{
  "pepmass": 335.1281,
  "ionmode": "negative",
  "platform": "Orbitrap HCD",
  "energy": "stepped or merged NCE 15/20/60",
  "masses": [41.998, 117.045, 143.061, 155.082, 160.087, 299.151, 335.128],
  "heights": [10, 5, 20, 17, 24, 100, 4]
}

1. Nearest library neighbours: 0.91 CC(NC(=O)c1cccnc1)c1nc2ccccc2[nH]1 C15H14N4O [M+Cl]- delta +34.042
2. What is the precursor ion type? [M+Cl]-
3. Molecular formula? C16H20N4O2
4. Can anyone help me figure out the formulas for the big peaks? 299.151 C16H19N4O2-, 160.087 C9H10N3-, 155.082 C7H11N2O2-, 143.061 C9H7N2-, 117.045 C7H5N2-, 41.998 CNO-
5. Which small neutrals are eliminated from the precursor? ClH (hydrogen chloride) to 299.151
6. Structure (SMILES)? C(=O)(NC(C)c1nc2ccccc2[nH]1)C1CCN(C)C(=O)C1
